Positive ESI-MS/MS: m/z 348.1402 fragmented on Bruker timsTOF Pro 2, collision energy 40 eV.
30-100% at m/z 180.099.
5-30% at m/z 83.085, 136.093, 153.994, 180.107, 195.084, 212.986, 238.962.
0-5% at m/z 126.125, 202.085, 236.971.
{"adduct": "[M+Na]+", "formula": "C15H18F3N5", "smiles": "CC(c1nnnn1-c1ccccc1)N1CCCC(C(F)(F)F)C1"}
